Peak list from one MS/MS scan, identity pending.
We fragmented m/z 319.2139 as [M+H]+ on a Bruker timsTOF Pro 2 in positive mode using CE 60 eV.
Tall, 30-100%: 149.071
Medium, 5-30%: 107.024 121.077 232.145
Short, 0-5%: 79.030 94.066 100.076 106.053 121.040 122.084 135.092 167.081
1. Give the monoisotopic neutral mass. 318.2056
2. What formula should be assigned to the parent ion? C17H27N4O2+
3. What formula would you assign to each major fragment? 149.071 C8H9N2O+; 121.077 C7H9N2+; 107.024 C5H3N2O+
4. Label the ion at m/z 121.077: C7H9N2+
5. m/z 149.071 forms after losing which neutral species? C9H18N2O
6. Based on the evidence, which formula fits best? C17H26N4O2
7. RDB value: 7
8. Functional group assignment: amide, tertiary amine, morpholine, pyrrolidine, imidazole
9. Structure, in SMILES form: O=C(c1cnc2n1CCCC2)N1CCCC1CN1CCOCC1
10. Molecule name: 4-{[(2S)-1-{5H,6H,7H,8H-imidazo[1,2-a]pyridine-3-carbonyl}pyrrolidin-2-yl]methyl}morpholine
